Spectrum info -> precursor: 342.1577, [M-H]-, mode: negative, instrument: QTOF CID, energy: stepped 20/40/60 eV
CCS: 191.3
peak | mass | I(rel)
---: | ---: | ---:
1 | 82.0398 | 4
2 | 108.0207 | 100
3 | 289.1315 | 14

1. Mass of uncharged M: 343.1644
2. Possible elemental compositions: C17H21N5O3 (+1.6 ppm), C11H22N9O2P (+4.6 ppm), C11H23F2N5O5 (-5.1 ppm), C10H26FN7OS2 (+7.4 ppm), C15H31Cl2NO3 (-9.1 ppm); 42 CHNOPSFCl formulas within 10 ppm
3. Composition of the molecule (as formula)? C17H21N5O3
4. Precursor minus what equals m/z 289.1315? C3H3N
5. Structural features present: alcohol, methoxy, nitrile, urea, benzene ring, pyrazole
6. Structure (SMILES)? COc1ccccc1CN(CCO)C(=O)Nc1ccn(CCC#N)n1
